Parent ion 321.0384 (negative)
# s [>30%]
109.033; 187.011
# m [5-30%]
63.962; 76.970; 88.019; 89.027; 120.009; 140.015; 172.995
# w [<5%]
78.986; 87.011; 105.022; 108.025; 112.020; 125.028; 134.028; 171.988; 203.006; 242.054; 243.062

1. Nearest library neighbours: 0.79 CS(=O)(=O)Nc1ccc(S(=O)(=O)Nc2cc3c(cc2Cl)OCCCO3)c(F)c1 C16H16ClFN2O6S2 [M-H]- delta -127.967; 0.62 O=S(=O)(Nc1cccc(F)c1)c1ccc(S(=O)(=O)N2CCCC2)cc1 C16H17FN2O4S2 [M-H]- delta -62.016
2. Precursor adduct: [M-H]-
3. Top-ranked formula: C11H15FN2O4S2
4. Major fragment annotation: 108.025 C6H3FN-, 89.027 C6H3N-, 88.019 C6H2N-, 76.970 CHO2S-, 63.962 O2S-
5. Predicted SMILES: Fc1cc(NS(C)(=O)=O)ccc1S(=O)(=O)N1CCCC1
6. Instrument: Orbitrap ID-X
7. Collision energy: NCE 60
